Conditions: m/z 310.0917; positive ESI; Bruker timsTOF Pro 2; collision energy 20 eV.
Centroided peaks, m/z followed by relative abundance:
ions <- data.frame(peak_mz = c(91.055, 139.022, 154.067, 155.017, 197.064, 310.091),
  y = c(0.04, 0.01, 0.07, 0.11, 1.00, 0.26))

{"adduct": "[M+H]+", "formula": "C15H16FNO3S", "smiles": "Cc1cccc(S(=O)(=O)CCCn2cc(F)ccc2=O)c1", "name": "5-fluoro-1-[3-(3-methylbenzenesulfonyl)propyl]-1,2-dihydropyridin-2-one"}
